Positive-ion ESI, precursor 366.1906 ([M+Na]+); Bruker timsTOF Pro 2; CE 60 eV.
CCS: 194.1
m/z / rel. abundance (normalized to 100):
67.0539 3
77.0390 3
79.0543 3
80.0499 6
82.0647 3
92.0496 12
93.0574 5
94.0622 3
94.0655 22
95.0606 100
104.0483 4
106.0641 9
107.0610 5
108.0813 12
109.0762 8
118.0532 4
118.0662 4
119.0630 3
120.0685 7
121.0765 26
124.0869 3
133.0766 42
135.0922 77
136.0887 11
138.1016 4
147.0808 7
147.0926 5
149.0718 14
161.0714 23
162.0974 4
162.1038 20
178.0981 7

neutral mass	343.2008
precursor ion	C18H25N5NaO2+
formula	C18H25N5O2
rdbe	9
smiles	CNC(=O)C1CN(Cc2noc3c2CCCC3)CC1c1cnn(C)c1
